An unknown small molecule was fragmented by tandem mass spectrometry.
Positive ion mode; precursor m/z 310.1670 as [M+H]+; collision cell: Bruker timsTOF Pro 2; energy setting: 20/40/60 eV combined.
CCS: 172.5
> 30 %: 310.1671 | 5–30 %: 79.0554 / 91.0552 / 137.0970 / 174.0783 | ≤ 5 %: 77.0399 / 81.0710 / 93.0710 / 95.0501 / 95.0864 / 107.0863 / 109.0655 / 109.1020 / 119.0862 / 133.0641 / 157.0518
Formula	C17H19N5O
Smiles	c1cnc(-c2ccnc(NC3C4CCOC4C34CCC4)n2)cn1
